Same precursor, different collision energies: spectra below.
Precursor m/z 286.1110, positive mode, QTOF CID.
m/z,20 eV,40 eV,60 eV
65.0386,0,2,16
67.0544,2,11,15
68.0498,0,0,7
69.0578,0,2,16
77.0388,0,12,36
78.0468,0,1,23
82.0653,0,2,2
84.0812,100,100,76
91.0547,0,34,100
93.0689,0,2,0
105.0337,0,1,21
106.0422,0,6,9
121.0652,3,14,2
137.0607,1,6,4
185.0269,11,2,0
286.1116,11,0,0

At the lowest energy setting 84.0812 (C5H10N+) is the base peak; at the highest, 91.0547 (C7H7+) is.
- What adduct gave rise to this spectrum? [M+H]+
- What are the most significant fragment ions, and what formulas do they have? 185.0269 C8H9O3S+; 121.0652 C8H9O+; 105.0337 C7H5O+; 91.0547 C7H7+; 84.0812 C5H10N+; 78.0468 C6H6+; 77.0388 C6H5+; 69.0578 C4H7N+
- Neutral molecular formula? C13H19NO4S
- Proper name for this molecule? 4-methoxy-3-methyl-N-[(oxolan-2-yl)methyl]benzene-1-sulfonamide
- What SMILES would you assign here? COc1ccc(S(=O)(=O)NCC2CCCO2)cc1C
